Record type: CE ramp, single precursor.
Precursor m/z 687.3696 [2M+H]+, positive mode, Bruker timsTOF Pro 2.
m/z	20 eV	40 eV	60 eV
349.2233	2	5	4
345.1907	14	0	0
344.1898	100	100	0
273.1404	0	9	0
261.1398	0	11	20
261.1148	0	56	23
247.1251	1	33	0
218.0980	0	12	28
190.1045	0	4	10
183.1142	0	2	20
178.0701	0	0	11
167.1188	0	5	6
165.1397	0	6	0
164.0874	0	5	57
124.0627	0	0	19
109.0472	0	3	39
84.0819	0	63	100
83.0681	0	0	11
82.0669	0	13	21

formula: C18H22FN5O
smiles: O=C(c1cn(C2CCNCC2)nn1)N(Cc1ccccc1F)C1CC1
